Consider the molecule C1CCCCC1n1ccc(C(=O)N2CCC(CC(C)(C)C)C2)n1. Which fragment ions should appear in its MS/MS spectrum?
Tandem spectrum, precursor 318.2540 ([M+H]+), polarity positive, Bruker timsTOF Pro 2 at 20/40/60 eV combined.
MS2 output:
95.024;72.0,124.051;3.9,142.160;18.8,236.177;100.0,318.255;11.4
CCS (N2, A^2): 187.0
